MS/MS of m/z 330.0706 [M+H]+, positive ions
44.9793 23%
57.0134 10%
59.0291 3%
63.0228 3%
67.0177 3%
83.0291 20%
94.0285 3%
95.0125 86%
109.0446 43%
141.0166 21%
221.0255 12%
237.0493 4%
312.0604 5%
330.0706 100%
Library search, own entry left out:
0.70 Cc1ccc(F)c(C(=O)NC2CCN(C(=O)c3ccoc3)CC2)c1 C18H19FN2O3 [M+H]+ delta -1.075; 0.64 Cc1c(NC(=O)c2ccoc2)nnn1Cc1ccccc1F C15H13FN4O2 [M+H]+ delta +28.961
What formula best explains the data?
C16H12FN3O2S
Label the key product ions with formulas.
221.0255 C9H7N3O2S+; 141.0166 C7H6FS+; 109.0446 C7H6F+; 95.0125 C5H3O2+; 44.9793 CHS+
double_bond_equivalents:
12
Identify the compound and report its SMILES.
O=C(Nc1ccc(SCc2ccccc2F)nn1)c1ccco1
Instrument:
Orbitrap ID-X, MSn scans merged into one pseudo-MS2
Which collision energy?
merged NCE 20/40/45/60
